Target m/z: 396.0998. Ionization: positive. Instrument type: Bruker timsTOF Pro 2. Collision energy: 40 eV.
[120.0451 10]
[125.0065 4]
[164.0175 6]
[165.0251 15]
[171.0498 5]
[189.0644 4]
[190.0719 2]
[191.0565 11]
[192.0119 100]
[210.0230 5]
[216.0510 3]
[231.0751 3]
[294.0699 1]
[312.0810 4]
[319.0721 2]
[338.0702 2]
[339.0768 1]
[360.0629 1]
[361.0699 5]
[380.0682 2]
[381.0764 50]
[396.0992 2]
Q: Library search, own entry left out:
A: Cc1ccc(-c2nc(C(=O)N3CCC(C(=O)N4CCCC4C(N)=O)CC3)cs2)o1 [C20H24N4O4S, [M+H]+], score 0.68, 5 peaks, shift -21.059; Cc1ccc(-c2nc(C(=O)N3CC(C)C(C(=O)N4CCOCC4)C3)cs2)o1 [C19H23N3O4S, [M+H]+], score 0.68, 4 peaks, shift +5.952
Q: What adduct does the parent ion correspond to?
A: [M+H]+
Q: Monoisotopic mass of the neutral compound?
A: 395.0915
Q: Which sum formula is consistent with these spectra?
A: C18H16F3N3O2S
Q: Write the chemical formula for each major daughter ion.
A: 381.0764 C17H14F3N3O2S+, 192.0119 C9H6NO2S+, 165.0251 C8H3F2N2+
Q: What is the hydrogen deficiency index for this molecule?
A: 11
Q: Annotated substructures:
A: amide, aniline nitrogen, benzene ring, furan, thiazole, trifluoromethyl
Q: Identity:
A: N-[4-(dimethylamino)-2-(trifluoromethyl)phenyl]-2-(5-methylfuran-2-yl)-1,3-thiazole-4-carboxamide
Q: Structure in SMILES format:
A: Cc1ccc(-c2nc(C(=O)Nc3ccc(N(C)C)cc3C(F)(F)F)cs2)o1
